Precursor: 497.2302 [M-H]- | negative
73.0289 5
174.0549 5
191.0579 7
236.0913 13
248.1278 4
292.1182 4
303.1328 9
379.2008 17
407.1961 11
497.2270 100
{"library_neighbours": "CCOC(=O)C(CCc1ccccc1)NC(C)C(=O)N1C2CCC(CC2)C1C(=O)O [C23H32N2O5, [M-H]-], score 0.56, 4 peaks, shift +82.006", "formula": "C27H34N2O7", "class": "Organic acids and derivatives > Carboxylic acids and derivatives > Amino acids, peptides, and analogues", "smiles": "CCOC(=O)C(CCc1ccccc1)NC(C)C(=O)N1Cc2cc(OC)c(OC)cc2CC1C(=O)O", "name": "Moexipril", "instrument": "Orbitrap ID-X", "collision_energy": "20% (normalized)"}
